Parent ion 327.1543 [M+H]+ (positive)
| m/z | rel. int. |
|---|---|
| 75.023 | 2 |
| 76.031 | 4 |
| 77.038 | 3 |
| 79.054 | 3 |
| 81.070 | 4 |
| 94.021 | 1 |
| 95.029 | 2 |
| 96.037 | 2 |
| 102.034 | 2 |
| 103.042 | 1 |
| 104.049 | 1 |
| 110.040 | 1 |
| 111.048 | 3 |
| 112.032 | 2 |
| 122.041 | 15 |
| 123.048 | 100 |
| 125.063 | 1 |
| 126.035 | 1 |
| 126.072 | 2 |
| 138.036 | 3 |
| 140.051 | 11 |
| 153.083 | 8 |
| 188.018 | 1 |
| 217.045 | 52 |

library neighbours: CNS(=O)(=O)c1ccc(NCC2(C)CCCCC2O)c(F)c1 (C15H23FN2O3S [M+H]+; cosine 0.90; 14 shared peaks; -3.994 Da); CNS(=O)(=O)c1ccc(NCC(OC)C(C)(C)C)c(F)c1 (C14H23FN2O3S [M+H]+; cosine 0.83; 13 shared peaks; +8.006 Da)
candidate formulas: C16H23FN2O2S (+1.8 ppm), C16H18N6O2 (-6.4 ppm), C13H27O7P (-7.4 ppm), C10H22N4O8 (+10.0 ppm); 43 CHNOPSFCl formulas within 10 ppm
formula: C16H23FN2O2S
fragments: 122.041 C7H5FN+, 81.070 C6H9+, 76.031 C6H4+
smiles: CNS(=O)(=O)c1ccc(N2CCC3CCCCC3C2)c(F)c1
instrument: Bruker timsTOF Pro 2
collision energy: 60 eV
ccs: 179.9
